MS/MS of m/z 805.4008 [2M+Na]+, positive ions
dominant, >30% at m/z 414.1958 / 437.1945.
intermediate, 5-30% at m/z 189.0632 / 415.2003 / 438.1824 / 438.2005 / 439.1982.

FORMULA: C21H27F2N3O2
PRECURSOR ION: C42H54F4N6NaO4+
FRAGMENTS: 414.1958 C21H27F2N3NaO2+
INSTRUMENT: Bruker timsTOF Pro 2
COLLISION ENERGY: 60 eV
CCS: 266.3
